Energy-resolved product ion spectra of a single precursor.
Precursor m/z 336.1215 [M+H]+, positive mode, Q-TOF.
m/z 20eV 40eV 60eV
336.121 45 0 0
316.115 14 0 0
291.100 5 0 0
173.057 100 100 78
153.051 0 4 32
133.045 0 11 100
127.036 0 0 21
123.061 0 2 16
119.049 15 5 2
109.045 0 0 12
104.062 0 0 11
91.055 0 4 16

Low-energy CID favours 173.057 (C9H8F3+), whereas high-energy CID favours 133.045 (C9H6F+).
formula: C18H16F3NO2
smiles: Cc1cc(C(F)(F)F)ccc1CNC(=O)C1COc2ccccc21
